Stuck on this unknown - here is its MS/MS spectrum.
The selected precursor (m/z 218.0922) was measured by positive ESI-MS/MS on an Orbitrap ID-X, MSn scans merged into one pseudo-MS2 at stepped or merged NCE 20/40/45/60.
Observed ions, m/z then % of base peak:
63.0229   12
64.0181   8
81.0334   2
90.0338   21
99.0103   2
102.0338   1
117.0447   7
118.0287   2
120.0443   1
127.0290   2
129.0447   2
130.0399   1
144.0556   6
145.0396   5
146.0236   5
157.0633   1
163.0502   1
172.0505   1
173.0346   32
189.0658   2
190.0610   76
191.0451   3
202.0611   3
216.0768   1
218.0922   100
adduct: [M+H]+
neutral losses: C2H4 (ethylene) to 190.0610, C2H7N (dimethylamine or ethylamine) to 173.0346
formula: C11H11N3O2
smiles: CCNc1ncnc2cc(C(=O)O)ccc12
name: 4-(ethylamino)quinazoline-7-carboxylic acid
